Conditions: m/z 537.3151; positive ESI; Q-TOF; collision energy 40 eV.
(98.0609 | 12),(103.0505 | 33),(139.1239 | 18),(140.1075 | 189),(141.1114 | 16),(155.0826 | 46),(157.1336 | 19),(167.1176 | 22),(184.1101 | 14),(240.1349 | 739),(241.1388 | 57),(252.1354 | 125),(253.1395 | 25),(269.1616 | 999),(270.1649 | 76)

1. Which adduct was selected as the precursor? [2M+H]+
2. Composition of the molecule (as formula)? C12H20N4O3
3. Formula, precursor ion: C24H41N8O6+
4. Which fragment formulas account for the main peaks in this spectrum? 269.1616 C12H21N4O3+; 252.1354 C12H18N3O3+; 240.1349 C11H18N3O3+; 155.0826 C7H11N2O2+; 140.1075 C8H14NO+
5. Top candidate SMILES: C(=O)(NCC(C)CN1CCCC1=O)C1CNC(=O)N1
